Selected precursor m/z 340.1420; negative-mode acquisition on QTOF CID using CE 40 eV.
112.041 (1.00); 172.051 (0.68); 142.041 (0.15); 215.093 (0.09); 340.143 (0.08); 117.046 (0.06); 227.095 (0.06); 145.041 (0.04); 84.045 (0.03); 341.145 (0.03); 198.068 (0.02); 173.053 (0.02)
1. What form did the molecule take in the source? [M-H]-
2. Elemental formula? C17H19N5O3
3. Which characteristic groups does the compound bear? amide, lactam, pyridine
4. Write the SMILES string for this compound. CNC(=O)C1CC(=O)N(C2CN(C(=O)c3c[nH]c4cccnc34)C2)C1
